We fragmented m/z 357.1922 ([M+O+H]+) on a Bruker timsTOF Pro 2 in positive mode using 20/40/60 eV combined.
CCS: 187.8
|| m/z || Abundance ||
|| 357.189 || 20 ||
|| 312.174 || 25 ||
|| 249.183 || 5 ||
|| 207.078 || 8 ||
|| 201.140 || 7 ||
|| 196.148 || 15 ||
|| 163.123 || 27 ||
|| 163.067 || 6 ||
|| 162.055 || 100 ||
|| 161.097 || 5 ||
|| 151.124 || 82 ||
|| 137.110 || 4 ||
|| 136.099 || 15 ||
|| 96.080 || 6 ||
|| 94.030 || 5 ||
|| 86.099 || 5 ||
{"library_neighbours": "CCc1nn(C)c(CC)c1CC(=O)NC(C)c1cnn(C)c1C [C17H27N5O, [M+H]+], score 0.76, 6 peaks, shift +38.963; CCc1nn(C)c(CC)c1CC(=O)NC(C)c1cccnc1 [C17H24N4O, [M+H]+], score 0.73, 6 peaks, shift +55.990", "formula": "C19H24N4O2", "groups": "tertiary amine, furan, imidazole", "smiles": "Cn1c(C(C)C)nc2c1CCN(Cc1nc(-c3ccco3)oc1C)C2"}
